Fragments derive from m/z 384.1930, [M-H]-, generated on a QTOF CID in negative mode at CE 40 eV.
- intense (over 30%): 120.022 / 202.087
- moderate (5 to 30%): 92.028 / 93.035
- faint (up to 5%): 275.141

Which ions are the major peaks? 275.141 C15H19N2O3-, 202.087 C12H12NO2-, 93.035 C6H5O-. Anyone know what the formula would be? C21H27N3O4. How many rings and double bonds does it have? 10. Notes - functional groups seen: amide; benzene ring. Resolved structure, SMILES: CCNC(=O)C1(NC(=O)c2ccc(OCc3c(C)noc3C)cc2)CCCC1. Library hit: 4-[(3,5-dimethyl-1,2-oxazol-4-yl)methoxy]-N-[1-(ethylcarbamoyl)cyclopentyl]benzamide.
